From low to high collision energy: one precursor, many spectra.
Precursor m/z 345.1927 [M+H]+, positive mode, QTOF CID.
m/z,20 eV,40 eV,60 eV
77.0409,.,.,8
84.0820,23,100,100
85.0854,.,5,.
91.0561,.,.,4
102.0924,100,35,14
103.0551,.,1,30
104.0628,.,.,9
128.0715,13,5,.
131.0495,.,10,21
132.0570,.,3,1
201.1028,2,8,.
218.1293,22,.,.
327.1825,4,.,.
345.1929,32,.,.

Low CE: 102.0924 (C5H12NO+) most intense. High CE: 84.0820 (C5H10N+) most intense.
Provide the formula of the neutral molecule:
C18H24N4O3
Translate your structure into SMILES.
CCc1noc(-c2ccc(CCNC(=O)N3CCCC(O)C3)cc2)n1
